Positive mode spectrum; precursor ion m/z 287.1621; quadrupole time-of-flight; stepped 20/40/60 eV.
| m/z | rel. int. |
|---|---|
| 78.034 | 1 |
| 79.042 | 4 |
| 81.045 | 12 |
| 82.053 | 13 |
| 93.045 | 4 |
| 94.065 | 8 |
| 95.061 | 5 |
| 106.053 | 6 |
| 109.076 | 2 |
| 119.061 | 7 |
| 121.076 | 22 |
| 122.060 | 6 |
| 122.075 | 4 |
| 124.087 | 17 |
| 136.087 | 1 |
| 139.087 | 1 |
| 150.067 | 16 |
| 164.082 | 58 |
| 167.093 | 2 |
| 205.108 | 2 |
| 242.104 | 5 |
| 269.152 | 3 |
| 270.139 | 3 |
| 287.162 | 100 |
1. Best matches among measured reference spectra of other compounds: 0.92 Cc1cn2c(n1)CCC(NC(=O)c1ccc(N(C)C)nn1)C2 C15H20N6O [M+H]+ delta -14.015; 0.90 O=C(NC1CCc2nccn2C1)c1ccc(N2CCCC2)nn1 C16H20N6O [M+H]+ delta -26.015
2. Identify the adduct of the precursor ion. [M+H]+
3. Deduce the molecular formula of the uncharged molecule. C14H18N6O
4. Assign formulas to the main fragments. 164.082 C8H10N3O+; 150.067 C7H8N3O+; 124.087 C6H10N3+; 121.076 C7H9N2+; 82.053 C4H6N2+
5. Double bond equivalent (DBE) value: 9
6. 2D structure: CN(C)c1ccc(C(=O)NC2CCc3nccn3C2)nn1
7. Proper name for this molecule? 6-(dimethylamino)-N-{5H,6H,7H,8H-imidazo[1,2-a]pyridin-6-yl}pyridazine-3-carboxamide
